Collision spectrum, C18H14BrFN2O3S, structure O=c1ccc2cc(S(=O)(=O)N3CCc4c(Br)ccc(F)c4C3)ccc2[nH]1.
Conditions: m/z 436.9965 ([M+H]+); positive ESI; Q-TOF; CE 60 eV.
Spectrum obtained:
117.0576 / 7 C8H7N+; 127.0394 / 5; 127.0424 / 34; 128.0503 / 36; 134.0614 / 7; 144.0451 / 6; 145.0522 / 100 C9H7NO+; 148.0556 / 5 C9H7FN+; 150.0725 / 7 C9H9FN+; 162.0549 / 25; 227.9847 / 5; 229.9770 / 9
CCS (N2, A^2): 183.6
